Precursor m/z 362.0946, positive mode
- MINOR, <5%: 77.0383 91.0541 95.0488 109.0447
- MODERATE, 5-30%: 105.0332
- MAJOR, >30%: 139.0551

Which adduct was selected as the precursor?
[M+Na]+
Which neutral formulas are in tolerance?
C15H18FN3O3S (+0.3 ppm), C11H22F4NO2PS (+2.6 ppm), C12H19F2N3O4S (-3.1 ppm), C13H23FNO4PS (-4.6 ppm); 37 CHNOPSFCl formulas within 5 ppm
What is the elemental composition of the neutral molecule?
C15H18FN3O3S
Write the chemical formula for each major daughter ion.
105.0332 C7H5O+; 77.0383 C6H5+
Which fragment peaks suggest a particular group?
109.0447 = fluorobenzyl, 77.0383 = phenyl
Structure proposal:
COc1ccc(CS(=O)(=O)c2nnc3n2CCCCC3)cc1F
Compound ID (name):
3-[(3-fluoro-4-methoxyphenyl)methanesulfonyl]-5H,6H,7H,8H,9H-[1,2,4]triazolo[4,3-a]azepine
MS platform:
Orbitrap ID-X
Which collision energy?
NCE 60%
